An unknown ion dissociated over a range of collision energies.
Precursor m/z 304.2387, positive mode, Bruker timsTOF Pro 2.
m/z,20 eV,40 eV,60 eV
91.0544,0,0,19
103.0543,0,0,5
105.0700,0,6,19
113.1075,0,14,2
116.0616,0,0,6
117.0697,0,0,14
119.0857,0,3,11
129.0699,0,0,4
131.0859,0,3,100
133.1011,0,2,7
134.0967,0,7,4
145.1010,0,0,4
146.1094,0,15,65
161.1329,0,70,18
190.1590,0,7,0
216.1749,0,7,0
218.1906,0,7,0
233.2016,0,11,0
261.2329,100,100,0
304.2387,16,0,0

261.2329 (C17H29N2+) dominates at low energy and 131.0859 (C10H11+) at high energy.
- which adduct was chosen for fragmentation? [M+H]+
- Which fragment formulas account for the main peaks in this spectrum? 261.2329 C17H29N2+; 233.2016 C15H25N2+; 161.1329 C12H17+; 146.1094 C11H14+; 131.0859 C10H11+; 119.0857 C9H11+; 117.0697 C9H9+; 113.1075 C6H13N2+
- Empirical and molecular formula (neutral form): C18H29N3O
- Inferred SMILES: CC(C)(C)c1ccc(CCN2CCCN(C(N)=O)CC2)cc1
- What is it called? 4-[2-(4-tert-butylphenyl)ethyl]-1,4-diazepane-1-carboxamide
